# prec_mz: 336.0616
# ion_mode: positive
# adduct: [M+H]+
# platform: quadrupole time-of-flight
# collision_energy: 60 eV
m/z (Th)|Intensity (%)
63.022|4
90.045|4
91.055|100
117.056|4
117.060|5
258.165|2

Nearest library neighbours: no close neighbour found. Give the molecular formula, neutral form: C12H12F3N3O3S. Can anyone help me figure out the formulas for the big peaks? 91.055 C7H7+. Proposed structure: CC(NS(=O)(=O)c1ccc(C)cc1)c1nc(C(F)(F)F)no1.
